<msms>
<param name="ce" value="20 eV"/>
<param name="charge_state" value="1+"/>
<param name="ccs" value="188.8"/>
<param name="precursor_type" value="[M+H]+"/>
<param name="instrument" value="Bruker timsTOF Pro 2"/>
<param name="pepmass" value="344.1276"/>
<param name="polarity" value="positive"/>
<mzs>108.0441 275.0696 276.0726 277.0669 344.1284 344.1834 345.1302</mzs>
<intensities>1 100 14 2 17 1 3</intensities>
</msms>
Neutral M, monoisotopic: 343.1200. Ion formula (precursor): C17H19ClN5O+. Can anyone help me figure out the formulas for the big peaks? 275.0696 C13H12ClN4O+. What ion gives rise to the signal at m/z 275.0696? C13H12ClN4O+. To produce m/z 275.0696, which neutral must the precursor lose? C4H7N. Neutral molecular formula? C17H18ClN5O. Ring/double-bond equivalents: 11. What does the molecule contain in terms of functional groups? secondary amine, nitrile, pyridine, pyrrolidine, aryl chloride. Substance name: 5-chloro-4-methyl-2-({[4-(pyrrolidin-3-yloxy)pyridin-2-yl]methyl}amino)pyridine-3-carbonitrile. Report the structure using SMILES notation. c1cnc(CNc2ncc(Cl)c(C)c2C#N)cc1OC1CCNC1.
